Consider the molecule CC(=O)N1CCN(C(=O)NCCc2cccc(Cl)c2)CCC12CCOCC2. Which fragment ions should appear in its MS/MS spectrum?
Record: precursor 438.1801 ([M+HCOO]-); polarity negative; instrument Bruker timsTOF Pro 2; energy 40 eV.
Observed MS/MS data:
m/z:110.061; intensity:25
m/z:140.072; intensity:20
m/z:211.145; intensity:100
CCS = 202.9
